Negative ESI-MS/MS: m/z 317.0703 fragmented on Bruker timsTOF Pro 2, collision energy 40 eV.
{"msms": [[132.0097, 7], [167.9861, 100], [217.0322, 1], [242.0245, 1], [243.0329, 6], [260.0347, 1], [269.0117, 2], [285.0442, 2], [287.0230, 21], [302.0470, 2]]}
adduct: [M-H]-
neutral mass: 318.0771
candidate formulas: C9H14F4N4O2S (+0.7 ppm), C16H15ClN2O3 (+1.4 ppm), C12H8F2N8O (-4.2 ppm), C13H15FO8 (+7.8 ppm); 77 CHNOPSFCl formulas within 10 ppm
formula: C16H15ClN2O3
fragments: 287.0230 C14H8ClN2O3-, 167.9861 C7H3ClNO2-, 132.0097 C7H2NO2-
smiles: COc1ccc(Cl)cc1NC(=O)c1cccc(NC(C)=O)c1
